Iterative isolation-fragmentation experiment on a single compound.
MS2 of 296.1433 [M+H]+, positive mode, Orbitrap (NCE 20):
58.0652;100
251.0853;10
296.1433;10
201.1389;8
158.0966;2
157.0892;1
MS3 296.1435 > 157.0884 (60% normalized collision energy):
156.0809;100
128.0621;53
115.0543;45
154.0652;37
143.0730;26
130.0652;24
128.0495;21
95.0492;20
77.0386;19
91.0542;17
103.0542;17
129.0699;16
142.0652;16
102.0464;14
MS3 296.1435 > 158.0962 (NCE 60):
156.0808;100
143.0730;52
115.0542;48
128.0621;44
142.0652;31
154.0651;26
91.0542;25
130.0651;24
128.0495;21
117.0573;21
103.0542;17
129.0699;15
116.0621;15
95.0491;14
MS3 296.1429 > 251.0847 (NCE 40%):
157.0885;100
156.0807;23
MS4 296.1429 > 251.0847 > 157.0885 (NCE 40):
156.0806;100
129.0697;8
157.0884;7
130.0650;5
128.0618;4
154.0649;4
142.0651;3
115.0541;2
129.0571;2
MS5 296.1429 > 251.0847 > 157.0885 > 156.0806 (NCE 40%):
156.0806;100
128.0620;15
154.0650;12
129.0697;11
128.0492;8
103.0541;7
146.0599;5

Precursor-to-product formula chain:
C14H22N3O2S+ -(C3H11N2O2S)-> C11H11N+
C14H22N3O2S+ -(C3H10N2O2S)-> C11H12N+
C14H22N3O2S+ -(C2H7N)-> C12H15N2O2S+ -(CH4NO2S)-> C11H11N+ -(H)-> C11H10N+
{"formula": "C14H21N3O2S", "smiles": "CNS(=O)(=O)Cc1ccc2[nH]cc(CCN(C)C)c2c1", "name": "sumatriptan"}
